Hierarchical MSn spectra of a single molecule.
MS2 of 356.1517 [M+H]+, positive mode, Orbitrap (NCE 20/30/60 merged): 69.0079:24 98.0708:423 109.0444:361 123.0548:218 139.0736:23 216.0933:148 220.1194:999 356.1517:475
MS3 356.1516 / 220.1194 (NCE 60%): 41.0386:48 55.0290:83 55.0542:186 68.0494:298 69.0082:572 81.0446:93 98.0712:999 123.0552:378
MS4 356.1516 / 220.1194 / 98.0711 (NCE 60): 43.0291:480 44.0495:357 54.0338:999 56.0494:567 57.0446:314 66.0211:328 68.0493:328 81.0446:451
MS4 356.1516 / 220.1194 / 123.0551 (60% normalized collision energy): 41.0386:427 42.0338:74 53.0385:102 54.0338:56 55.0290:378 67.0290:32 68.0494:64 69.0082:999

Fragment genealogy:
C18H19FN5O2+, minus C8H5FO gives C10H14N5O+, minus C6H6N2O gives C4H8N3+
C18H19FN5O2+, minus C8H5FO gives C10H14N5O+, minus C4H7N3 gives C6H7N2O+
Best-fit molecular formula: C18H18FN5O2. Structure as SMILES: Cc1cc(NC(=O)Cc2ccc(F)cc2)n(-c2nc(=O)c(C)c(C)[nH]2)n1.
